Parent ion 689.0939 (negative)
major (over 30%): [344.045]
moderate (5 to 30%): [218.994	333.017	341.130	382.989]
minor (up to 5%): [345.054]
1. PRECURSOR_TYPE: [2M-H]-
2. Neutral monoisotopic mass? 345.0493
3. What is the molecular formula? C17H15NO3S2
4. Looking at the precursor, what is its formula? C34H29N2O6S4-
5. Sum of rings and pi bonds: 11
6. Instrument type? Bruker timsTOF Pro 2
7. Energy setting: 20/40/60 eV combined
